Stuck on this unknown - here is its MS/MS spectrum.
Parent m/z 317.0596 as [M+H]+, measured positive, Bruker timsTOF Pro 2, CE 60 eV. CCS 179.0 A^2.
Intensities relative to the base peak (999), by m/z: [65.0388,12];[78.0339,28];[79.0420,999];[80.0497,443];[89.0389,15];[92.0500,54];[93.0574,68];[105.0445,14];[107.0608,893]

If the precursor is [M+H]+, then M = 317.0596 - 1.0073 = 316.0523 Da.
Of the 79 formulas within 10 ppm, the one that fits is C15H12N2O4S (+1.7 ppm, RDBE 11).
Explained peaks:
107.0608 C6H7N2+, loss of C9H6O4S
93.0574 C6H7N+, loss of C9H6NO4S
92.0500 C6H6N+, loss of C9H7NO4S
80.0497 C5H6N+, loss of C10H7NO4S
79.0420 C5H5N+, loss of C10H8NO4S
Possible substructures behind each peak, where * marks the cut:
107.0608 *NCc1cccnc1
93.0574 *Cc1cccnc1
92.0500 *Cc1cccnc1
80.0497 *c1cccnc1
The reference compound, O=c1ccc2cc(S(=O)(=O)NCc3cccnc3)ccc2o1, has the formula C15H12N2O4S.
